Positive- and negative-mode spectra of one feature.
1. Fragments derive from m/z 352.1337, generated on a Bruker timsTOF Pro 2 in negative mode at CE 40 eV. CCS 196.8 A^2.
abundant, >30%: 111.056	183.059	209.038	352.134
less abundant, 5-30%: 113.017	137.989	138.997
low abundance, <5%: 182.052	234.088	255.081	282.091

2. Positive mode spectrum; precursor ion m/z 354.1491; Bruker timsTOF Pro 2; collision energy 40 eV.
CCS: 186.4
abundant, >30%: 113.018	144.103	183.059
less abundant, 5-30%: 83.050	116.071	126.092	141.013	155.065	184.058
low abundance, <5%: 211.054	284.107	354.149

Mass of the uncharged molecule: 353.1410 from 352.1337 as [M-H]-, 353.1418 from 354.1491 as [M+H]+.
{"formula": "C16H23N3O4S", "fragments": "from the [M+H]+ precursor, 183.059 C8H11N2OS+; 144.103 C7H14NO2+; 141.013 C5H5N2OS+; 113.018 C4H5N2S+; 83.050 C5H7O+", "smiles": "CC(C)C(=O)Nc1nc(CC(=O)N2CCOCC23CCOC3)cs1"}
